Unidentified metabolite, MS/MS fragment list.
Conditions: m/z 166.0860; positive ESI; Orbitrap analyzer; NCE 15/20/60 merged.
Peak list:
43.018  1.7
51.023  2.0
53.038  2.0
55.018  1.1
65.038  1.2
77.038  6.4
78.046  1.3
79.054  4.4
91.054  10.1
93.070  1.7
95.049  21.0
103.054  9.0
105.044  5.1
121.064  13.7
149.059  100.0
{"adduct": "[M+H]+", "precursor_ion": "C9H12NO2+", "diagnostic_ions": "91.054 = benzyl/tropylium, 77.038 = phenyl", "formula": "C9H11NO2", "groups": "carboxylic acid; primary amine; benzene ring", "smiles": "Cc1ccc(C(=O)O)cc1CN"}
